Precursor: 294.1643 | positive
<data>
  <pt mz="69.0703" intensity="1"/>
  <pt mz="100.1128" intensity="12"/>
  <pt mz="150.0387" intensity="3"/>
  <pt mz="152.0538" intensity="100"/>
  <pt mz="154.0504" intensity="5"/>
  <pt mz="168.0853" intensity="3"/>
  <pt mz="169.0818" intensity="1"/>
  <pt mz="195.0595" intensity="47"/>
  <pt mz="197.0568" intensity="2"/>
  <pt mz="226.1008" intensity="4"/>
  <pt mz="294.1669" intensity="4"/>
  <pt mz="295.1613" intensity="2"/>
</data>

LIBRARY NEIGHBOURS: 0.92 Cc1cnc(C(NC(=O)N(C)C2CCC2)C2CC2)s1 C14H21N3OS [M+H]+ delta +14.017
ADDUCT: [M+H]+
NEUTRAL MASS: 293.1562
FORMULA: C15H23N3OS
FRAGMENTS: 195.0595 C9H11N2OS+, 152.0538 C8H10NS+, 100.1128 C6H14N+
GROUPS: urea, thiazole
SMILES: Cc1cnc(C(NC(=O)N(C)C(C)C2CC2)C2CC2)s1
NAME: 1-[cyclopropyl(5-methyl-1,3-thiazol-2-yl)methyl]-3-(1-cyclopropylethyl)-3-methylurea
INSTRUMENT: Bruker timsTOF Pro 2
COLLISION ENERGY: 20 eV
CCS: 170.3
